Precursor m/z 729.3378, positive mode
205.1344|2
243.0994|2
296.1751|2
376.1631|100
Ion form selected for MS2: [2M+Na]+
Exact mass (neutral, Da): 353.1739
Predicted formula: C20H23N3O3
Q: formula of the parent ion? C40H46N6NaO6+
Fragment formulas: 376.1631 C20H23N3NaO3+
Which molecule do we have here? N-cyclopentyl-N-[(2,3-dihydro-1-benzofuran-5-yl)methyl]-1-methyl-6-oxo-1,6-dihydropyridazine-3-carboxamide
Elucidated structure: Cn1nc(C(=O)N(Cc2ccc3c(c2)CCO3)C2CCCC2)ccc1=O
MS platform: Bruker timsTOF Pro 2
Energy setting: 20/40/60 eV combined
Collision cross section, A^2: 267.3
